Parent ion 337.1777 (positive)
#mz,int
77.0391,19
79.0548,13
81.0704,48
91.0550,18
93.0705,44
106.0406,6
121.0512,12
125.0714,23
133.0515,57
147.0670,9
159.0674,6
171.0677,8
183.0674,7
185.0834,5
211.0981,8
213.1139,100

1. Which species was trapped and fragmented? [M+H]+
2. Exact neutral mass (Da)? 336.1699
3. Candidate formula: C18H20N6O
4. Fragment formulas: 213.1139 C12H13N4+; 133.0515 C6H5N4+; 125.0714 C6H9N2O+; 121.0512 C5H5N4+; 93.0705 C7H9+; 91.0550 C7H7+; 81.0704 C6H9+; 79.0548 C6H7+
5. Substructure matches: nitrile, pyrrolidine
6. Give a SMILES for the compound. N#Cc1cnc(N2CC3CCCC3(c3nc(CC4CC4)no3)C2)cn1
7. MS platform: Bruker timsTOF Pro 2
8. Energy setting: 40 eV
9. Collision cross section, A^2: 182.8
